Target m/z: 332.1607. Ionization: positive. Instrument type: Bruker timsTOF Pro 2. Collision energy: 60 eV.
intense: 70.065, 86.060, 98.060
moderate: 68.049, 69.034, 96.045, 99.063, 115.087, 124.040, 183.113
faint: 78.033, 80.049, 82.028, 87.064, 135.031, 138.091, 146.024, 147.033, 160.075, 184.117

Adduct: [M+H]+
Neutral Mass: 331.1532
Candidate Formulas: C17H21N3O4 (+0.7 ppm), C9H25N5O6S (+2.6 ppm), C20H20F3N (-4.1 ppm); 44 CHNOPSFCl formulas within 10 ppm
Formula: C17H21N3O4
Fragments: 98.060 C5H8NO+; 86.060 C4H8NO+; 70.065 C4H8N+
Diagnostic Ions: 70.065 = pyrrolinium (proline/pyrrolidine immonium)
Smiles: COc1cc(C#N)ccc1OCCCC(=O)N1CCC(C(N)=O)C1
